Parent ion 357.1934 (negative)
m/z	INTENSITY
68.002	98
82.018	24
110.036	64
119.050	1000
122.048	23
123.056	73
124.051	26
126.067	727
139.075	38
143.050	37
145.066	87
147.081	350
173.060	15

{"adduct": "[M-H]-", "candidate_formulas": "C19H26N4O3 (+0.5 ppm), C14H27ClN8O (+2.9 ppm), C17H31N2O4P (-4.1 ppm), C19H26F4N2 (-7.1 ppm); 44 CHNOPSFCl formulas within 10 ppm", "formula": "C19H26N4O3", "smiles": "CN(C)Cc1nc(C(C)(C)NC(=O)C2CCCc3c(O)cccc32)no1", "instrument": "Bruker timsTOF Pro 2", "collision_energy": "60 eV", "ccs": "183.8"}
